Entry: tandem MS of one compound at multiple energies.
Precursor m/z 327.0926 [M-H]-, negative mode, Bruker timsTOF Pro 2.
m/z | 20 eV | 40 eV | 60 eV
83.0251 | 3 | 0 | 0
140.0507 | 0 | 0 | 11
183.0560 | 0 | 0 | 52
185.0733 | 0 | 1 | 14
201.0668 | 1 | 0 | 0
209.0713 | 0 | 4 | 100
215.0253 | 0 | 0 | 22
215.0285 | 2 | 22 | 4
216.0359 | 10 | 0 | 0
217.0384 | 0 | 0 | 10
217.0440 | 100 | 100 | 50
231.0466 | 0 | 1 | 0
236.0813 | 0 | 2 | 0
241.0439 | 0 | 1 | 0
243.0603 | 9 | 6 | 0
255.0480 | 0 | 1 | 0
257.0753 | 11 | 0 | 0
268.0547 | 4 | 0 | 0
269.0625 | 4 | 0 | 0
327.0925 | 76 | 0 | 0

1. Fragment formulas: 217.0440 C11H9N2OS-; 216.0359 C11H8N2OS-; 215.0285 C11H7N2OS-; 185.0733 C11H9N2O-; 183.0560 C11H7N2O-
2. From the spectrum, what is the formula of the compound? C16H16N4O2S
3. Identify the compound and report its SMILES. CC(Sc1nc(=O)c(C)c(-c2ccccc2)[nH]1)c1nnc(C)o1
